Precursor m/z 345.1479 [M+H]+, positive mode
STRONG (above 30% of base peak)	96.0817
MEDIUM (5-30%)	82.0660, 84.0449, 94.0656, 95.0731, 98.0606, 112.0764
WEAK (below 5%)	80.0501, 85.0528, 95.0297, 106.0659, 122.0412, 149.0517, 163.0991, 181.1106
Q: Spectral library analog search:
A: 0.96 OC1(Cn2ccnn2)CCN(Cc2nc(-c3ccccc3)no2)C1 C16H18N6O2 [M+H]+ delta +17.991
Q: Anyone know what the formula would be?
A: C16H17FN6O2
Q: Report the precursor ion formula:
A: C16H18FN6O2+
Q: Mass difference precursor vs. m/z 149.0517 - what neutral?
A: C8H12N4O2
Q: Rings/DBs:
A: 11
Q: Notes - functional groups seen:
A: alcohol, tertiary amine, benzene ring, pyrrolidine, aryl fluoride
Q: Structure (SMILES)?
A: OC1(Cn2ccnn2)CCN(Cc2nc(-c3ccc(F)cc3)no2)C1
Q: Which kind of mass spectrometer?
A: Bruker timsTOF Pro 2
Q: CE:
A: 60 eV
